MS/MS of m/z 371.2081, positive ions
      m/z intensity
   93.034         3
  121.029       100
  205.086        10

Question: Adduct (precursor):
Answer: [M+H]+
Question: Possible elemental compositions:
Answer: C20H26N4O3 (+0.9 ppm), C15H35ClN4S2 (+4.5 ppm), C19H30O7 (+4.5 ppm); 56 CHNOPSFCl formulas within 10 ppm
Question: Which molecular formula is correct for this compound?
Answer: C20H26N4O3
Question: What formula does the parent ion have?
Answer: C20H27N4O3+
Question: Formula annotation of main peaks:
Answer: 205.086 C12H13O3+; 121.029 C7H5O2+; 93.034 C6H5O+
Question: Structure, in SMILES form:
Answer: O=C(c1ccc(OC2CCOCC2)cc1)N1CCCC(Cn2ccnn2)C1
Question: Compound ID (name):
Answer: 1-[4-(oxan-4-yloxy)benzoyl]-3-[(1H-1,2,3-triazol-1-yl)methyl]piperidine
Question: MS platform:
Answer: Bruker timsTOF Pro 2
Question: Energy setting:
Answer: 40 eV
Question: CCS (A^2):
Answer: 197.7
